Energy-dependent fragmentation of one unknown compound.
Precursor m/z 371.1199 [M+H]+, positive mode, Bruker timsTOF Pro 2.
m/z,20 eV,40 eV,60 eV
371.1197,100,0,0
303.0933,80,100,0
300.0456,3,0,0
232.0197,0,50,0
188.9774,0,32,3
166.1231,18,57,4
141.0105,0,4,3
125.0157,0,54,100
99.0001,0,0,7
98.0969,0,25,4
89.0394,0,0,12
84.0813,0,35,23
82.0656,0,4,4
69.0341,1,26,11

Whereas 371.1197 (C17H24ClN2O3S+) is the most intense fragment under gentle conditions, 125.0157 (C7H6Cl+) prevails under harsh ones.
FRAGMENTS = 303.0933 C13H20ClN2O2S+; 232.0197 C9H11ClNO2S+; 188.9774 C7H6ClO2S+; 166.1231 C10H16NO+; 125.0157 C7H6Cl+; 98.0969 C6H12N+; 89.0394 C7H5+; 84.0813 C5H10N+
FORMULA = C17H23ClN2O3S
NAME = 1-(2-chloro-6-methylbenzenesulfonyl)-4-cyclopropanecarbonyl-2,2-dimethylpiperazine
SMILES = Cc1cccc(Cl)c1S(=O)(=O)N1CCN(C(=O)C2CC2)CC1(C)C
